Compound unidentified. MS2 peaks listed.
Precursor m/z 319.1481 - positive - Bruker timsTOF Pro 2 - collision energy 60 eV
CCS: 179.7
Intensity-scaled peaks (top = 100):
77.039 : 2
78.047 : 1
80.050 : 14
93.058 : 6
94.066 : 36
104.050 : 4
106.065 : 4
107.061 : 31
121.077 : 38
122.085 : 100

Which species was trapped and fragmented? [M+H]+. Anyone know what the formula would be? C17H22N2O2S. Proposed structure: Cc1ccnc(C)c1NS(=O)(=O)c1ccc(CC(C)C)cc1.
